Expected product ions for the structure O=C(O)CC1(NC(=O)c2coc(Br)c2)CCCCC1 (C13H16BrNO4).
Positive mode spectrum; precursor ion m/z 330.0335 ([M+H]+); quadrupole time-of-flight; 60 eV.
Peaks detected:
Big peaks (> 30 %): 79.054 [C6H7+]; 81.070 [C6H9+]; 95.086 [C7H11+]; 116.935 [C3H2Br+]; 118.950 [C3H4Br+]; 172.925 [C5H2BrO2+]
CCS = 164.2
